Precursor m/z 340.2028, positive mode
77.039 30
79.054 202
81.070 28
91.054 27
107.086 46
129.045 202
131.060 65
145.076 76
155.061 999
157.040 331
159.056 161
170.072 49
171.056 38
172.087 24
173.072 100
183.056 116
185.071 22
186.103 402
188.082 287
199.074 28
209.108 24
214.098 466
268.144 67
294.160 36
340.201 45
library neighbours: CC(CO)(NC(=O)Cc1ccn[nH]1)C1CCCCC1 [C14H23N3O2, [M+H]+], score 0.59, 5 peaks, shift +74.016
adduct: [M+H]+
formula: C20H25N3O2
smiles: CCOC1CC(N(C)C(=O)c2ccnc3ccncc23)C12CCCC2
instrument: Bruker timsTOF Pro 2
collision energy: 40 eV
ccs: 187.2
